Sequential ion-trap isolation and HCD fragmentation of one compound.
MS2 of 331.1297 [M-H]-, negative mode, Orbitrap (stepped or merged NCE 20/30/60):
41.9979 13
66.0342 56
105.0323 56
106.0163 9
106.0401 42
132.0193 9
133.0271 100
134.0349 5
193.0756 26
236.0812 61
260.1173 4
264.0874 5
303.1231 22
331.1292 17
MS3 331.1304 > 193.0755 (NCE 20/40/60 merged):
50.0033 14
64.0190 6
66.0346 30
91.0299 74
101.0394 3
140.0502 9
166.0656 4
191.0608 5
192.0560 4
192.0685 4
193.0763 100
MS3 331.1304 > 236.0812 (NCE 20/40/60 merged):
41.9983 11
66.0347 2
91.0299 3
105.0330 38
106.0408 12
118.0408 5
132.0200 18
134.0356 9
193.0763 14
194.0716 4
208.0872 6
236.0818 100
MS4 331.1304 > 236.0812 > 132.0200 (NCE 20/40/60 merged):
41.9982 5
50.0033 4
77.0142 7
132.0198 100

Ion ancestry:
C18H15N6O- -(C6H7O)-> C12H8N6-
Deduce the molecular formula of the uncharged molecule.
C18H16N6O
Structure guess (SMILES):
O=C(Nc1cccn2nnnc12)C(Cc1ccccc1)n1cccc1
